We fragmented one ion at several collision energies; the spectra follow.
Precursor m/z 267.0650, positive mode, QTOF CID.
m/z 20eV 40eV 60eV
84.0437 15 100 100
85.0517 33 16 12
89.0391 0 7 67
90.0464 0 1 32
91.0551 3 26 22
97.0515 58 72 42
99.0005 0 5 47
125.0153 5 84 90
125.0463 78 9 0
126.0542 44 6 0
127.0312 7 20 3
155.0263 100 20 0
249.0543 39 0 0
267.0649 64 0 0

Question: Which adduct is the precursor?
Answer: [M+H]+
Question: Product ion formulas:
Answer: 249.0543 C11H10ClN4O+; 155.0263 C8H8ClO+; 127.0312 C7H8Cl+; 125.0463 C4H5N4O+; 125.0153 C7H6Cl+; 99.0005 C5H4Cl+; 97.0515 C3H5N4+; 91.0551 C7H7+
Question: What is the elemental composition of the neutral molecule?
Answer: C11H11ClN4O2
Question: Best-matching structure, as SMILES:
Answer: Cc1cc(OCC(=O)Nc2nnc[nH]2)ccc1Cl
